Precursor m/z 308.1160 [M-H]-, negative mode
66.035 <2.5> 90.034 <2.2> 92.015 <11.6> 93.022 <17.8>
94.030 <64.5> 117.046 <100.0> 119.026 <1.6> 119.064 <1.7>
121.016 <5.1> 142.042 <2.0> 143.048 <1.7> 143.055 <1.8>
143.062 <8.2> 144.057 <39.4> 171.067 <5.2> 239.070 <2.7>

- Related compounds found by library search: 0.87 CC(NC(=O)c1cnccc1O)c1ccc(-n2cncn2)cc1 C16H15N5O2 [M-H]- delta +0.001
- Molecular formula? C16H15N5O2
- What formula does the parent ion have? C16H14N5O2-
- Interpreted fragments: 144.057 C8H6N3-; 117.046 C7H5N2-; 94.030 C5H4NO-
- Moieties: amide, benzene ring, pyridine
- Structure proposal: CC(NC(=O)c1cccnc1O)c1ccc(-n2cncn2)cc1
- MS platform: Bruker timsTOF Pro 2
- CE: 60 eV
- CCS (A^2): 179.4
